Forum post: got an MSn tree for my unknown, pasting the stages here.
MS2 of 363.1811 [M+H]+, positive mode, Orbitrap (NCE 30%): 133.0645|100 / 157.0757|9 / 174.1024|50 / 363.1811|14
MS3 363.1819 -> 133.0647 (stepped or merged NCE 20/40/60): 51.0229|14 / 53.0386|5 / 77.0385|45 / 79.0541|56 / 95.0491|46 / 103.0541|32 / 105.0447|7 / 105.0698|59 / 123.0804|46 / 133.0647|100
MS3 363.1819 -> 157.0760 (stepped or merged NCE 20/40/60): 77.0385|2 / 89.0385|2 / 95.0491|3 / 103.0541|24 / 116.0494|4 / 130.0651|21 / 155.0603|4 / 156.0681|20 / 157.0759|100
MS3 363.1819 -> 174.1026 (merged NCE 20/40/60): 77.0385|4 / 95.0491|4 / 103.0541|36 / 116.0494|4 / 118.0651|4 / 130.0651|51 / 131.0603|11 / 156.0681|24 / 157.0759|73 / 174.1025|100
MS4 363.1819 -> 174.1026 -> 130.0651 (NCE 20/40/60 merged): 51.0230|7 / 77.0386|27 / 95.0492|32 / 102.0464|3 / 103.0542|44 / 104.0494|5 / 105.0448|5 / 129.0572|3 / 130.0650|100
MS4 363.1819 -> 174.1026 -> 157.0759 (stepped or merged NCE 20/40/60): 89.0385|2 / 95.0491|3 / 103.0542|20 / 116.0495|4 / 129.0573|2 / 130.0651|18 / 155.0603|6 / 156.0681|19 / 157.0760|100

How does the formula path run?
C21H23N4O2+ -(C12H14N4O)-> C9H9O+
C21H23N4O2+ -(C11H14N2O2)-> C10H9N2+
C21H23N4O2+ -(C11H11NO2)-> C10H12N3+ -(CH4N2)-> C9H8N+
C21H23N4O2+ -(C11H11NO2)-> C10H12N3+ -(H3N)-> C10H9N2+
{"formula": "C21H22N4O2", "smiles": "Cc1cc(C)cc(C(=O)NCC(=O)NCc2ccccc2-n2ccnc2)c1"}
